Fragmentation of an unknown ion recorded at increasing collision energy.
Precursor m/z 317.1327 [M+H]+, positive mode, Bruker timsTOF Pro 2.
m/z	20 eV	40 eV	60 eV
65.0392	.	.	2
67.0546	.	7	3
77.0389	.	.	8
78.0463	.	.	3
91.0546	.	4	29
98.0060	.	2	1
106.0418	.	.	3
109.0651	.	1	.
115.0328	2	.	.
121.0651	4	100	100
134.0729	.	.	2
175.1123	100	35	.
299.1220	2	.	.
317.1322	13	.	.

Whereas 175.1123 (C12H15O+) is the most intense fragment under gentle conditions, 121.0651 (C8H9O+) prevails under harsh ones.
FORMULA	C17H20N2O2S
SMILES	COc1cccc(C2(C(=O)NCc3nccs3)CCCC2)c1
NAME	1-(3-methoxyphenyl)-N-[(1,3-thiazol-2-yl)methyl]cyclopentane-1-carboxamide
